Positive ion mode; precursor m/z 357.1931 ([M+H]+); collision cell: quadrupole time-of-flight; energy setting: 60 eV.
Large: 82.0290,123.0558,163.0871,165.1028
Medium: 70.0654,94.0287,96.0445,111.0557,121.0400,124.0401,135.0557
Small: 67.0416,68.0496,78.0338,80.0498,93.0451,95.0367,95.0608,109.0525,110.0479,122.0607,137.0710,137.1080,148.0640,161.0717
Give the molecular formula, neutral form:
C19H24N4O3
List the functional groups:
amide, aniline nitrogen, pyridine, pyrrolidine
Proposed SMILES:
Cc1noc(C)c1C(=O)N1CCC(Oc2cccnc2N2CCCC2)C1
